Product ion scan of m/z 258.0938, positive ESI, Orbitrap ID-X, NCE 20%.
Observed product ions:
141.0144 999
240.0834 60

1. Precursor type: [M+H]+
2. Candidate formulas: C12H13F2NO3 (+0.7 ppm), C10H15F4NS (+1.5 ppm), C8H12FN7S (+2.5 ppm), C15H15NOS (-3.5 ppm), C9H20ClNO3S (+5.0 ppm); 11 CHNOPSFCl formulas within 5 ppm
3. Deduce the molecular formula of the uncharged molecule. C12H13F2NO3
4. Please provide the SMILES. O=C(O)CCCCNC(=O)c1cc(F)ccc1F
